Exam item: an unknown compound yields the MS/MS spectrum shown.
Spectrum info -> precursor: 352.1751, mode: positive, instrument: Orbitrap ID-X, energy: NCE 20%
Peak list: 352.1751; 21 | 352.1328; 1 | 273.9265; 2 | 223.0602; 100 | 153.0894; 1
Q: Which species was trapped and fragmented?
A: [M+H]+
Q: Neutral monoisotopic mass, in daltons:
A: 351.1682
Q: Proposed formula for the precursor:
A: C18H26NO6+
Q: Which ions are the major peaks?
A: 223.0602 C11H11O5+
Q: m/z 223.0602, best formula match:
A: C11H11O5+
Q: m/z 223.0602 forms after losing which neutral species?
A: C7H15NO
Q: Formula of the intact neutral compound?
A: C18H25NO6
Q: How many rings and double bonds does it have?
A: 7
Q: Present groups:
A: carboxylic acid, amide, benzene ring
Q: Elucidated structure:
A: CCOc1cc(C(=O)N(C)CC2CCCCO2)ccc1OCC(=O)O
